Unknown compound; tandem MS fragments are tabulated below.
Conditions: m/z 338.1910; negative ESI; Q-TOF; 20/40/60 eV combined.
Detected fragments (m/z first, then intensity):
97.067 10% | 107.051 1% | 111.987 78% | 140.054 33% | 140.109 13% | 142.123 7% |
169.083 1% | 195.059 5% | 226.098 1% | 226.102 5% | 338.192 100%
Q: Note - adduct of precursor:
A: [M-H]-
Q: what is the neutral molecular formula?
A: C17H29N3O2S
Q: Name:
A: 1-[(2-hydroxycyclohexyl)methyl]-1-methyl-3-{[2-(2-methylpropyl)-1,3-thiazol-5-yl]methyl}urea
Q: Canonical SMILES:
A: CC(C)Cc1ncc(CNC(=O)N(C)CC2CCCCC2O)s1
